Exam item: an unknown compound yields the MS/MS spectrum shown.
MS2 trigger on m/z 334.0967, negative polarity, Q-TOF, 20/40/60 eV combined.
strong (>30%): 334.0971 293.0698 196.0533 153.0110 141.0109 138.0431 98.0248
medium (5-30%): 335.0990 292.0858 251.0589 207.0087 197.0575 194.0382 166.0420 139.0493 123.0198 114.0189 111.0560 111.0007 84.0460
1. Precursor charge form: [M-H]-
2. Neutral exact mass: 335.1037
3. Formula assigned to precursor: C16H17ClN3O3-
4. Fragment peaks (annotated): 293.0698 C14H14ClN2O3-, 196.0533 C10H11ClNO-, 153.0110 C8H6ClO-, 141.0109 C7H6ClO-, 98.0248 C4H4NO2-
5. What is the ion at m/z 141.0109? C7H6ClO-
6. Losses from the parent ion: C2H3N (acetonitrile) to 293.0698
7. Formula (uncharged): C16H18ClN3O3
8. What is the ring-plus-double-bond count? 9
9. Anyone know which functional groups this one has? urea; benzene ring; morpholine; aryl chloride
10. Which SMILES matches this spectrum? Cc1noc(C)c1NC(=O)N1CCOC(c2ccccc2Cl)C1
